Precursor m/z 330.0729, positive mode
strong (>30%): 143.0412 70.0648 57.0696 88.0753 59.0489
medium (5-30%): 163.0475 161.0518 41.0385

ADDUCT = [M+H]+
FORMULA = C10H14F3N3O4S
FRAGMENTS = 163.0475 C6H6F3N2+; 143.0412 C6H5F2N2+; 59.0489 C3H7O+; 41.0385 C3H5+
RDBE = 4
INSTRUMENT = Orbitrap ID-X
COLLISION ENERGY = 60% (normalized)
